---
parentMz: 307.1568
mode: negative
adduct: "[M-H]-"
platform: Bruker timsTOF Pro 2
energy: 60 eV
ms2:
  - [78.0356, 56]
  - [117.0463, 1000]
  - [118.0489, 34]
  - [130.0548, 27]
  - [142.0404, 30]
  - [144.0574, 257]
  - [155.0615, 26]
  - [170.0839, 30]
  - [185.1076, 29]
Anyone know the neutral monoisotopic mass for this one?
308.1637
Ion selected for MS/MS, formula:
C18H19N4O-
Fragment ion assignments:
144.0574 C8H6N3-; 117.0463 C7H5N2-; 78.0356 C5H4N-
Determine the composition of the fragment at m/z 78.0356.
C5H4N-
Loss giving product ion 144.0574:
C10H13NO
Identify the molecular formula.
C18H20N4O
Hydrogen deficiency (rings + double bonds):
11
Present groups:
amide, benzene ring, pyridine, imidazole
Output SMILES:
CCC(C)C(NC(=O)c1ccncc1)c1nc2ccccc2[nH]1
Name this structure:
N-[1-(1H-1,3-benzodiazol-2-yl)-2-methylbutyl]pyridine-4-carboxamide
